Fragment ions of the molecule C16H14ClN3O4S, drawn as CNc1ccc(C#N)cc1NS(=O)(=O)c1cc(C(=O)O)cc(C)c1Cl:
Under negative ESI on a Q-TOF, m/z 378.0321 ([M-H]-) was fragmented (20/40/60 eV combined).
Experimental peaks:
# m/z intensidad asignación
89.0400 8 C7H5-
98.9314 9
124.0087 5
131.0489 38
133.0295 5 C8H5O2-
142.0400 5
144.0567 4 C8H6N3-
146.0726 75 C8H8N3-
169.0063 10 C8H6ClO2-
187.9706 5
188.9782 55 C7H6ClO2S-
232.9684 30 C8H6ClO4S-
234.1049 4
334.0426 20 C15H13ClN3O2S-
342.0552 5 C16H12N3O4S-
378.0328 100 C16H13ClN3O4S-
Ion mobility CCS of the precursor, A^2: 180.8
